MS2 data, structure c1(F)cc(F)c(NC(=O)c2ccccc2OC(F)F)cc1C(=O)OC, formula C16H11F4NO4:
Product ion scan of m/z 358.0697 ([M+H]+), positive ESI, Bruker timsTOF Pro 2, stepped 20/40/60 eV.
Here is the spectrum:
65.0387 3 C5H5+
93.0339 11 C6H5O+
121.0289 100 C7H5O2+
138.9995 3 C7HF2O+
154.9940 3 C7HF2O2+
156.0018 4 C7H2F2O2+
171.0255 3 C8H5F2O2+
175.0355 3
198.0365 6 C9H6F2NO2+
202.0468 4 C12H6F2N+
218.0427 14
258.0359 2 C14H6F2NO2+
338.0640 37 C16H11F3NO4+
